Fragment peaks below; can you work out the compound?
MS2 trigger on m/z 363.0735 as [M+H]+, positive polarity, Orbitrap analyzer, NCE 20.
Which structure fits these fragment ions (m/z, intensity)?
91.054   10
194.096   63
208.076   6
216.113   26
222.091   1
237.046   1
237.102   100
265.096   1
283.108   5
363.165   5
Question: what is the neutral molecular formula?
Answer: C16H15N2O6P
Question: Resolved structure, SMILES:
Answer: O=C1NC(c2ccccc2)(c2ccccc2)C(=O)N1COP(=O)(O)O
Question: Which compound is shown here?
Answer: Fosphenytoin
